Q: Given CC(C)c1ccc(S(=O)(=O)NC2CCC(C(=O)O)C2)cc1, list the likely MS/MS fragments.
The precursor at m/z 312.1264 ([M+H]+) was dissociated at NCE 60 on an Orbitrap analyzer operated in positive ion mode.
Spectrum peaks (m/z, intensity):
ions = [(67.0539,122,"C5H7+"),(79.0539,62,"C6H7+"),(91.0538,1000,"C7H7+"),(117.0695,118,"C9H9+"),(137.0957,113),(141.0695,128)]
